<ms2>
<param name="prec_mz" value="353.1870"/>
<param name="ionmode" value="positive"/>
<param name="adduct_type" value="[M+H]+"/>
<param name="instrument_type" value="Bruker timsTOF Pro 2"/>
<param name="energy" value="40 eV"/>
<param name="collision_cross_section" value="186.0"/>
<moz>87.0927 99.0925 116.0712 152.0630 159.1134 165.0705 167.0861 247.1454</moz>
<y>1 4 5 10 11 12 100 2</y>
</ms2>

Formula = C21H24N2O3
Groups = amide, methoxy, benzene ring, piperazine
Smiles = COCC(=O)N1CCN(C(=O)C(c2ccccc2)c2ccccc2)CC1
